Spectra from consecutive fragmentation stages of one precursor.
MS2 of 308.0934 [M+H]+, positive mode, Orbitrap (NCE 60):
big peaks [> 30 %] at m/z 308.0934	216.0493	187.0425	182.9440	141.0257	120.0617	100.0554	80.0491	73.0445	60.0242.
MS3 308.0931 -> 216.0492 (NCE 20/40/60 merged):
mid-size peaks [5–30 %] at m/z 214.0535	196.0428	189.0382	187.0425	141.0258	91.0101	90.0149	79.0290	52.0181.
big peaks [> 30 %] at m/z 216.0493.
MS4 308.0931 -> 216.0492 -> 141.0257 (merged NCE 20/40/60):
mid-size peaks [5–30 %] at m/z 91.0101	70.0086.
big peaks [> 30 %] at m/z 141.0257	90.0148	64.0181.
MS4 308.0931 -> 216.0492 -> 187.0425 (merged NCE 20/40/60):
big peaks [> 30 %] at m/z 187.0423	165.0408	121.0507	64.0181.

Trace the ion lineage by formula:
C11H11F5N5+ -(C4H6F2)-> C7H5F3N5+
Question: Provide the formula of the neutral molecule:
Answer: C11H10F5N5
Question: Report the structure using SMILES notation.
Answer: FC1(F)CCN(c2ccc3nnc(C(F)(F)F)n3n2)CC1
Question: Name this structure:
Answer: 4,4-difluoro-1-[3-(trifluoromethyl)-[1,2,4]triazolo[4,3-b]pyridazin-6-yl]piperidine
